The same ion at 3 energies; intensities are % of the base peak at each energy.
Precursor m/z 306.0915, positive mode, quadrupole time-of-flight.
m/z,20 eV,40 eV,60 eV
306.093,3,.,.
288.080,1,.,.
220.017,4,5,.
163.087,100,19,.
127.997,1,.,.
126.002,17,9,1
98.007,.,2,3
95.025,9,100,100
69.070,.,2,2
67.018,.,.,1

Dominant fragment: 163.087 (C9H11N2O+) at low energy, 95.025 (C4H3N2O+) at high energy.
- Name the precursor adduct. [M+H]+
- What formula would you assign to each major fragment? 163.087 C9H11N2O+; 126.002 C5H4NOS+; 95.025 C4H3N2O+
- What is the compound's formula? C14H15N3O3S
- Compound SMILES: OC(=O)c1csc(NC(=O)c2ccn(C3CCCC3)n2)c1
